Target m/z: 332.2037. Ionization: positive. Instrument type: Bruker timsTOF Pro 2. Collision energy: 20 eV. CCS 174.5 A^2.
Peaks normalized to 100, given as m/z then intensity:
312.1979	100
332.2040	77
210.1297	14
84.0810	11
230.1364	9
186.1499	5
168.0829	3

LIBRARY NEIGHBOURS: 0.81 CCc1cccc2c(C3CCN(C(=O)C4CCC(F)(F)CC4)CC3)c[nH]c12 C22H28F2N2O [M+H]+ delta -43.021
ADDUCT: [M+H]+
NEUTRAL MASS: 331.1959
CANDIDATE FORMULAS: C17H27F2NO3 (+1.6 ppm), C20H29NOS (-1.7 ppm), C14H28F3NO4 (-1.9 ppm), C15H24F3N5 (-5.9 ppm); 20 CHNOPSFCl formulas within 10 ppm
FORMULA: C17H27F2NO3
NEUTRAL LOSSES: FH (hydrogen fluoride) to 312.1979
SMILES: O(CC1CCOC1)C1CCN(C(=O)C2CCC(F)(F)CC2)CC1
